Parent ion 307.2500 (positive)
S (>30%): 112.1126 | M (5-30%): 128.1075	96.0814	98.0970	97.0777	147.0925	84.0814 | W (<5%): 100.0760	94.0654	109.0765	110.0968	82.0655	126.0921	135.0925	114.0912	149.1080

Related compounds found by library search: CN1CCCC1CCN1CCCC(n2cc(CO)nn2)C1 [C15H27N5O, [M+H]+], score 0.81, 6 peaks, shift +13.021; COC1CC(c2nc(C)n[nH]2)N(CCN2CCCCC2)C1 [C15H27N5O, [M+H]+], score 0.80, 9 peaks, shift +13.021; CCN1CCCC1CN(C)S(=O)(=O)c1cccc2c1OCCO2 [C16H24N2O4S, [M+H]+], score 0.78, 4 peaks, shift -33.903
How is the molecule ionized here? [M+H]+
Give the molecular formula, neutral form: C17H30N4O
Which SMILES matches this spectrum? COC1CC(c2nc(C)c(C)[nH]2)N(CCN2CCCCC2)C1
Instrument: Bruker timsTOF Pro 2
CE: 60 eV
Collision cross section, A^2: 172.4
